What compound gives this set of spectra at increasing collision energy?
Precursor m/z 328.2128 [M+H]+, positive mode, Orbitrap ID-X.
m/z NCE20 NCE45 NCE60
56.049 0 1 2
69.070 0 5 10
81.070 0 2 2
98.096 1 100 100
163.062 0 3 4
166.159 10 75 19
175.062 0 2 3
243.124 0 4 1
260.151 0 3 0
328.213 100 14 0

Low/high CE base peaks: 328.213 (C18H26N5O+) / 98.096 (C6H12N+).
Q: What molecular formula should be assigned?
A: C18H25N5O
Q: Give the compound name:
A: 2-[(1-cyclopentylpiperidin-4-yl)methyl]-6-(1H-pyrazol-1-yl)-2,3-dihydropyridazin-3-one
Q: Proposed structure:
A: O=c1ccc(-n2cccn2)nn1CC1CCN(C2CCCC2)CC1
